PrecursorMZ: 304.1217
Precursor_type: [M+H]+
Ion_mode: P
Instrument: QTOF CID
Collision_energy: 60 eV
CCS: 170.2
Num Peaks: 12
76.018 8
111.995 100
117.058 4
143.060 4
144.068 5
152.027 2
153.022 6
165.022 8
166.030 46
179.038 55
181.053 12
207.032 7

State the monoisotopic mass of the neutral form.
303.1138
Precursor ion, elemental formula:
C16H19ClN3O+
Major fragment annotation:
207.032 C10H8ClN2O+; 181.053 C9H10ClN2+; 179.038 C9H8ClN2+; 165.022 C8H6ClN2+; 76.018 C5H2N+
How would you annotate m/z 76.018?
C5H2N+
From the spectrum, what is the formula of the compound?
C16H18ClN3O
Functional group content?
amide; pyridine; pyrrolidine; imidazole; aryl chloride
Structure, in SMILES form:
CCc1nc2ccc(Cl)cn2c1C(=O)N1C2CCC1CC2
